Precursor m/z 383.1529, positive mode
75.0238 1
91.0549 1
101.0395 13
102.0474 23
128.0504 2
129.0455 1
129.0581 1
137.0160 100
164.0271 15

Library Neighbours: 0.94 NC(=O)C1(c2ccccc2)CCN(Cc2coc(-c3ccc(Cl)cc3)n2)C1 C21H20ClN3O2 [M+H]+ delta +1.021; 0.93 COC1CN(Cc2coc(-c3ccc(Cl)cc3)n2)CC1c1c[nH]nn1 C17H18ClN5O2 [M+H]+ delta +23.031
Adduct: [M+H]+
Formula: C22H23ClN2O2
Smiles: OCC1(c2ccccc2)CCCN(Cc2coc(-c3cccc(Cl)c3)n2)C1
Instrument: Bruker timsTOF Pro 2
Collision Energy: 60 eV
Ccs: 188.1
